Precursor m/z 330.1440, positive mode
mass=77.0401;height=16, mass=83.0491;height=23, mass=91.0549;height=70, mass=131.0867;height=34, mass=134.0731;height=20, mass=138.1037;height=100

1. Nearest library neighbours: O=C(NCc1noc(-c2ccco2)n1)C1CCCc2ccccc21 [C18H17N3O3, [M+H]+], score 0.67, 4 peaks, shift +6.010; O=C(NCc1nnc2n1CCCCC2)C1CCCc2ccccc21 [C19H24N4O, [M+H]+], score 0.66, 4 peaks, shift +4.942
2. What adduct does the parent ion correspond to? [M+H]+
3. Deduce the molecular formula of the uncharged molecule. C17H19N3O4
4. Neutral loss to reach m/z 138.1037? C10H8O4
5. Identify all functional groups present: carboxylic acid, amide, benzene ring
6. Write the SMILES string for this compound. CC(NC(=O)c1ccc(=O)n(C)n1)C(Cc1ccccc1)C(=O)O
7. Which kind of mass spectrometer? Bruker timsTOF Pro 2
8. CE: 60 eV
9. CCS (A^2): 248.8
